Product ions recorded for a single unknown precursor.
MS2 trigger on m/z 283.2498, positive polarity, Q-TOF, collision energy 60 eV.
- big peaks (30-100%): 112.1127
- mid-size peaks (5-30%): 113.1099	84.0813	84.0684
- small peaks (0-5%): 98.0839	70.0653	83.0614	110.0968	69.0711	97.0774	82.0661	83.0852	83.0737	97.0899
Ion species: [M+H]+. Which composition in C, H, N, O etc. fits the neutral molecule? C15H30N4O. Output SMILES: CC(C)NC(=O)N1CCN(CCN2CCCCC2)CC1.
